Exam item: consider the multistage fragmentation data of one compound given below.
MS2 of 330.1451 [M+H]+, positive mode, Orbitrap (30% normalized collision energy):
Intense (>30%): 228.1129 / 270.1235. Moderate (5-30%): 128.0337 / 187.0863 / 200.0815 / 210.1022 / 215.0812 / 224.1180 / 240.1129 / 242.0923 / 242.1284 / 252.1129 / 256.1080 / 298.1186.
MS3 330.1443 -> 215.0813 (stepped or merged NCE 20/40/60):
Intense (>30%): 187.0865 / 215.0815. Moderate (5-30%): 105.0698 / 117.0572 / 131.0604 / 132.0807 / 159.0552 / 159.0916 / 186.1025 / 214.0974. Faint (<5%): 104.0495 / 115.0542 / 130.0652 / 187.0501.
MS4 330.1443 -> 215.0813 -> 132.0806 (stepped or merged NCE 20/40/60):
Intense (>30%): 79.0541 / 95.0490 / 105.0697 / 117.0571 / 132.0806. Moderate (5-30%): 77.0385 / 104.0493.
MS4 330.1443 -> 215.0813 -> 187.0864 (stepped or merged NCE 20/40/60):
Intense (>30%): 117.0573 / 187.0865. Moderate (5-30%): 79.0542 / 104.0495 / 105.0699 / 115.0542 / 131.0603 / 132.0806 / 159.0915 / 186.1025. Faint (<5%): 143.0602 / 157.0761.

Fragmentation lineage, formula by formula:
C17H20N3O4+ -(C5H9NO2)-> C12H11N2O2+ -(C3HNO2)-> C9H10N+
C17H20N3O4+ -(C5H9NO2)-> C12H11N2O2+ -(CO)-> C11H11N2O+
1. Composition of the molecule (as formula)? C17H19N3O4
2. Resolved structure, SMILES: c1c(NC(=O)c2cc(C)on2)ccc2c1N(C(=O)COC)CCC2
